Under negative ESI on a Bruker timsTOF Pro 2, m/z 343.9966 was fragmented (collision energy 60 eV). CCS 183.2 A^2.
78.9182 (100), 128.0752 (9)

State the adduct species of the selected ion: [M-H]-. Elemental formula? C13H16BrNO3S. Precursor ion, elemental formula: C13H15BrNO3S-. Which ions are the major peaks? 78.9182 Br-. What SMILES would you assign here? O=C(O)C1CCCN(C(=O)CCc2cc(Br)cs2)C1.
